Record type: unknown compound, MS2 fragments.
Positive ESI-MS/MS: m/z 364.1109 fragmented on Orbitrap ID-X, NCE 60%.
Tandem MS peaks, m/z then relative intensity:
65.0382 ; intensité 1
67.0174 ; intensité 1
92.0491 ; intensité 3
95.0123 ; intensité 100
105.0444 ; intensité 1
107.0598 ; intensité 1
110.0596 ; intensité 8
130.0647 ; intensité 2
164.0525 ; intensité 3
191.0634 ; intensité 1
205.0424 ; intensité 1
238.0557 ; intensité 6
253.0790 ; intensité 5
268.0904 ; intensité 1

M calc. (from [M+H]+): 364.1109 - 1.0073 = 363.1036 Da
Mass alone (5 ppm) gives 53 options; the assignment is C20H17N3O2S, error -1.4 ppm, RDBE 14.
Interpreting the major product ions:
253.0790 C15H13N2S+, loss of C5H5NO2
238.0557 C14H10N2S+, loss of C6H8NO2
95.0123 C5H3O2+, loss of C15H15N3S
Interpreted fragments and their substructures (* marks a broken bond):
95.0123 *C(=O)c1ccco1
Verdict: CCc1ccc2nc(N(Cc3ccccn3)C(=O)c3ccco3)sc2c1 (formula C20H17N3O2S).
